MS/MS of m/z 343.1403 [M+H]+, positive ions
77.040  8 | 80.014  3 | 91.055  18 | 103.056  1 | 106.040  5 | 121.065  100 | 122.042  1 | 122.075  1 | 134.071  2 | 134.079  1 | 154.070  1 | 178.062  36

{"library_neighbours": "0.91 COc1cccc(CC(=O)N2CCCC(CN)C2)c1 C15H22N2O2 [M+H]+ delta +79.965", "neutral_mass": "342.1328", "candidate_formulas": "C17H18N4O4 (+0.6 ppm), C17H24ClFN2S (-0.7 ppm), C15H23N2O5P (-4.2 ppm), C16H22O8 (+4.5 ppm), C17H21ClF2N2O (+5.8 ppm); 67 CHNOPSFCl formulas within 10 ppm", "formula": "C17H18N4O4", "precursor_ion": "C17H19N4O4+", "diagnostic_ions": "91.055 = benzyl/tropylium; 77.040 = phenyl", "smiles": "COc1cccc(CNC(=O)Cn2c(=O)c(C#N)c(C)n(C)c2=O)c1", "instrument": "Bruker timsTOF Pro 2", "collision_energy": "40 eV", "ccs": "184.3"}
